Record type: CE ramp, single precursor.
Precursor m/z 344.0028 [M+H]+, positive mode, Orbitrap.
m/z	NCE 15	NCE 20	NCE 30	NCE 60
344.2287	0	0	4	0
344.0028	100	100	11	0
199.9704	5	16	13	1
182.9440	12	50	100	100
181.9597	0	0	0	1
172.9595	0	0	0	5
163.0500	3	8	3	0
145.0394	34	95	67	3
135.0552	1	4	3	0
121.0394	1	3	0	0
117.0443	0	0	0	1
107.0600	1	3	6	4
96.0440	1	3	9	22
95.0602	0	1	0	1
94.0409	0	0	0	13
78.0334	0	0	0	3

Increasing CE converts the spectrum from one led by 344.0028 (C15H11BrN3O2+) to one led by 182.9440 (C7H4BrO+).
Fragments: 199.9704 C7H7BrNO+; 182.9440 C7H4BrO+; 145.0394 C8H5N2O+
Formula: C15H10BrN3O2
Smiles: O=C(Nc1cc(-c2ccccn2)no1)c1ccccc1Br
Name: 2-BROMO-N-[3-(PYRIDIN-2-YL)-1,2-OXAZOL-5-YL]BENZAMIDE
